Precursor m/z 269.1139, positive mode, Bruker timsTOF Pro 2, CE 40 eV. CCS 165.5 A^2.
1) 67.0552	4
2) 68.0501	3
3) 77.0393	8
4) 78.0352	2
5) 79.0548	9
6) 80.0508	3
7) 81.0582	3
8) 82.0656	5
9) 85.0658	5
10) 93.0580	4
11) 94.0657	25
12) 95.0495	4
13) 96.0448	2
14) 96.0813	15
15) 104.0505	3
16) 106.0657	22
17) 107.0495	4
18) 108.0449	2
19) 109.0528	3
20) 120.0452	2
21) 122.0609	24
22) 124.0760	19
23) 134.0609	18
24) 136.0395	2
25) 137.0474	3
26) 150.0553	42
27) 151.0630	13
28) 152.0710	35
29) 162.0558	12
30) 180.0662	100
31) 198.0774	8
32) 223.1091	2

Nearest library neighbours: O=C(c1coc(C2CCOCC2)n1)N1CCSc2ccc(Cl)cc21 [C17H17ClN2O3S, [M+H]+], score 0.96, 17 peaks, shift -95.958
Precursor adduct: [M+H]+
What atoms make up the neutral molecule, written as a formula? C12H16N2O5
Which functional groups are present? carboxylic acid; amide
Enter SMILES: CC(NC(=O)c1coc(C2CCOCC2)n1)C(=O)O
Library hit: (2R)-2-{[2-(oxan-4-yl)-1,3-oxazol-4-yl]formamido}propanoic acid
